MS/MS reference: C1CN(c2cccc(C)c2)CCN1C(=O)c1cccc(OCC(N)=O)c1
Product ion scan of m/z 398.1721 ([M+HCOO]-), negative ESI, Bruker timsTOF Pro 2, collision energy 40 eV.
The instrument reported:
        MZ     Height assignment
   132.081         41    C9H10N-
   138.032          8
   161.070          4
   294.162        100 C18H20N3O-
   295.138          4
   295.143         19 C18H19N2O2-
   332.179          5
   352.163          5 C20H22N3O3-
CCS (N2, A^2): 197.0
